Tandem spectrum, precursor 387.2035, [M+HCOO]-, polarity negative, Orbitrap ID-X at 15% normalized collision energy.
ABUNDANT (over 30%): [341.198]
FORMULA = C19H26N4O2
PRECURSOR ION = C20H27N4O4-
FRAGMENTS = 341.198 C19H25N4O2-
NEUTRAL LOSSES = CH2O2 (formic acid from the adduct) to 341.198
GROUPS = amide; tertiary amine; benzene ring; pyrazole
SMILES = CN(C)CCOc1ccc(NC(=O)c2n[nH]c3c2CCCCC3)cc1
